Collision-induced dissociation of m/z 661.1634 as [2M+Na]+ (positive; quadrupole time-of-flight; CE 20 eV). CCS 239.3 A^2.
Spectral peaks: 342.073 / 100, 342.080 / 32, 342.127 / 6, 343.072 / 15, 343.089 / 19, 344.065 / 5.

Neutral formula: C16H17NO4S.
